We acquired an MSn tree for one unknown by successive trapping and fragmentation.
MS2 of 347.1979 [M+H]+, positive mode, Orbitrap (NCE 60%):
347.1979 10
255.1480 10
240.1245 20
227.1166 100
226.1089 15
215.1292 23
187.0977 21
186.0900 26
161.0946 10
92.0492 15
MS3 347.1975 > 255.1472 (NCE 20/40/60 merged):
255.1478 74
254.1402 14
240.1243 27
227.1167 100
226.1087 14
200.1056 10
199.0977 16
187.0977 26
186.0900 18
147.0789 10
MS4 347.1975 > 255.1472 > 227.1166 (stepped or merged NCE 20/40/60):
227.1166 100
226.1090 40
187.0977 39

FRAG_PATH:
C20H23N6+ -(C6H6N)-> C14H17N5+ -(C2H4)-> C12H13N5+
Elemental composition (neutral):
C20H22N6
Translate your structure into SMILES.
CCCc1cc(NCc2cccnc2)n2nc3nc(C)cc(C)c3c2n1
